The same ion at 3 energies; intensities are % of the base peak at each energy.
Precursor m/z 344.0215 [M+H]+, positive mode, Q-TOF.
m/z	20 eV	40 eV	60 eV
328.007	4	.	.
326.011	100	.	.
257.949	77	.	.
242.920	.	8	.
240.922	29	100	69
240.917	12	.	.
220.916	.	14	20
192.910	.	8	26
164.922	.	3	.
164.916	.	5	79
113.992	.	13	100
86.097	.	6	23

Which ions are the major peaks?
326.011 C10H12BrF3N3O+; 257.949 C5H4BrF3N3O+; 240.922 C5HBrF3N2O+; 86.097 C5H12N+
Give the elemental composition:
C10H13BrF3N3O2
Record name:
4-bromo-N-(3-hydroxypentan-2-yl)-5-(trifluoromethyl)-1H-pyrazole-3-carboxamide
Putative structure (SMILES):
CCC(O)C(C)NC(=O)c1n[nH]c(C(F)(F)F)c1Br
